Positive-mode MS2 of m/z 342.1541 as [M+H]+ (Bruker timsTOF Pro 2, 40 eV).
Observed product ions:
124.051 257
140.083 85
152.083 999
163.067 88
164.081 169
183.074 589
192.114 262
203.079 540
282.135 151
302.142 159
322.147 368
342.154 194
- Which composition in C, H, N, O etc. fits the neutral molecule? C15H18F3N5O
- Structure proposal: CCn1ccnc(NCC2CCc3nc(C(F)(F)F)cn3C2)c1=O
